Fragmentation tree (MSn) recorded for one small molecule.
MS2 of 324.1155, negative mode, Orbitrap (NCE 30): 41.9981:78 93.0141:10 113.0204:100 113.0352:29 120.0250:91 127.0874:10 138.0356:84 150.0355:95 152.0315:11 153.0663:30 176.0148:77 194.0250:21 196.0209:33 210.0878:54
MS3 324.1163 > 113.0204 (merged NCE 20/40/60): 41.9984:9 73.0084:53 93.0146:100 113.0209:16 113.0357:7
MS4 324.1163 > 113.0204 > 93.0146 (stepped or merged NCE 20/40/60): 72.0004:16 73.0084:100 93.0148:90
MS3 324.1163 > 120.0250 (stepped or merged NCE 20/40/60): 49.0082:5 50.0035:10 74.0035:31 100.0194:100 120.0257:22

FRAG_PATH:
C15H16F2N3O3- -(C9H13N3O3)-> C6H3F2- -(FH)-> C6H2F-
C15H16F2N3O3- -(C8H13FN2O3)-> C7H3FN-
{"adduct": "[M-H]-", "formula": "C15H17F2N3O3", "smiles": "c1(F)ccc(C(=O)NCC(=O)N2CC(=O)N(C)C(C)C2)c(F)c1"}
